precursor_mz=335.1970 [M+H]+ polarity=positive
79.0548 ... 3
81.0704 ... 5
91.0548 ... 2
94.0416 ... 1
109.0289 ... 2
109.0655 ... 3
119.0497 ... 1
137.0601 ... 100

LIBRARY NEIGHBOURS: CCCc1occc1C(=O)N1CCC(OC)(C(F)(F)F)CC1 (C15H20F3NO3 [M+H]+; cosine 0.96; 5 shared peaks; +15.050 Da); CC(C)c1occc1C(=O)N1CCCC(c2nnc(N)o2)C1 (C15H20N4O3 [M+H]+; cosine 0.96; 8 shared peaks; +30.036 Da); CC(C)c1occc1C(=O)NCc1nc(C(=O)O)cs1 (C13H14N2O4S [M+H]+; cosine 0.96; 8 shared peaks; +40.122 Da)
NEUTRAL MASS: 334.1893
FORMULA: C18H26N2O4
FRAGMENTS: 137.0601 C8H9O2+, 109.0655 C7H9O+, 81.0704 C6H9+, 79.0548 C6H7+
SMILES: CC(C)c1occc1C(=O)N1CCC(C2CCC(C(N)=O)O2)CC1
INSTRUMENT: Bruker timsTOF Pro 2
COLLISION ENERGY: 40 eV
CCS: 173.5
